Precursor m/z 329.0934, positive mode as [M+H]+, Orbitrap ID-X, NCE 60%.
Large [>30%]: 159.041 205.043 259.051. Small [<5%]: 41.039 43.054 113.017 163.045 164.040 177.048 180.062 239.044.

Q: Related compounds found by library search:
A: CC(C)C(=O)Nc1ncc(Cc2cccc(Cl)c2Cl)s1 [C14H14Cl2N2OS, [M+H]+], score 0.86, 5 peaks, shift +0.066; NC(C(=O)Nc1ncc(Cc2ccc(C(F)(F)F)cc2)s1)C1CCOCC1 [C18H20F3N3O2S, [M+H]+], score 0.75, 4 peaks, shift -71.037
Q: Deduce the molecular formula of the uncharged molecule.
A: C15H15F3N2OS
Q: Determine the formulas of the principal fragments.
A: 259.051 C11H10F3N2S+; 159.041 C8H6F3+; 43.054 C3H7+
Q: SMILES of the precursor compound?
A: CC(C)C(=O)Nc1ncc(Cc2cccc(C(F)(F)F)c2)s1
